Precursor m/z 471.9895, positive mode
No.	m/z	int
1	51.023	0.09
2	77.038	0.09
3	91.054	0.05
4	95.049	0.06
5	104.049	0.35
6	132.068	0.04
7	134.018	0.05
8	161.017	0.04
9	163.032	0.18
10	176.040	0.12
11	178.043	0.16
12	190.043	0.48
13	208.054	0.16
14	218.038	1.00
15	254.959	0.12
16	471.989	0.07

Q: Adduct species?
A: [M+H]+
Q: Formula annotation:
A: C19H14BrN5OS2
Q: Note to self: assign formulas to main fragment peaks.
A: 254.959 C9H8BrN2S+, 218.038 C10H8N3OS+, 190.043 C9H8N3S+, 178.043 C8H8N3S+, 176.040 C9H8N2S+, 161.017 C8H5N2S+, 77.038 C6H5+
Q: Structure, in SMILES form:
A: c1(SCC(=O)Nc2nc(-c3ccc(Br)cc3)cs2)ncn(-c2ccccc2)n1
Q: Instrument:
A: Orbitrap ID-X, MSn scans merged into one pseudo-MS2
Q: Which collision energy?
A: NCE 20/30/40/60 merged
